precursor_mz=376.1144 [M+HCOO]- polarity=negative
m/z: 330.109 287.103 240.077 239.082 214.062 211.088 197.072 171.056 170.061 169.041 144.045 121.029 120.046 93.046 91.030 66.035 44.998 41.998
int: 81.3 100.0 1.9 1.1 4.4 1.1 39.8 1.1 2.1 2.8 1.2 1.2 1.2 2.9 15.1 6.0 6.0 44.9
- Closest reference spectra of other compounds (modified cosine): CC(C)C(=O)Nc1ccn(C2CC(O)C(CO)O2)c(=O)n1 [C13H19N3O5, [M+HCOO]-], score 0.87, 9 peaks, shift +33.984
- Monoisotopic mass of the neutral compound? 331.1168
- Candidate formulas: C11H18ClN7O3 (+0.7 ppm), C9H20ClF2N7S (+1.4 ppm), C16H17N3O5 (-1.9 ppm); 25 CHNOPSFCl formulas within 5 ppm
- Candidate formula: C16H17N3O5
- Assigned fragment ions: 330.109 C16H16N3O5-; 287.103 C15H15N2O4-; 214.062 C11H8N3O2-; 91.030 C5H3N2-; 41.998 CNO-
- Observed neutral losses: CH2O2 (formic acid from the adduct) to 330.109
- Chemical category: Pyrimidine 2-deoxyribonucleosides
- Functional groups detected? amide; alcohol; benzene ring; pyrimidine
- Proposed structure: O=C(Nc1ccn(C2CC(O)C(CO)O2)c(=O)n1)c1ccccc1
- Molecule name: N4-Benzoyl-2'-deoxycytidine
- Which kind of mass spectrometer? Orbitrap ID-X, MSn scans merged into one pseudo-MS2
- Which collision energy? stepped or merged NCE 15/20/40/60
